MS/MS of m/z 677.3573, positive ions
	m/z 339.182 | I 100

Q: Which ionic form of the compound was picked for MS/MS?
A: [2M+H]+
Q: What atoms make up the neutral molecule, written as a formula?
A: C19H22N4O2
Q: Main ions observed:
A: 339.182 C19H23N4O2+
Q: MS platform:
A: Bruker timsTOF Pro 2
Q: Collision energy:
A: 20 eV
Q: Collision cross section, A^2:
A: 251.0
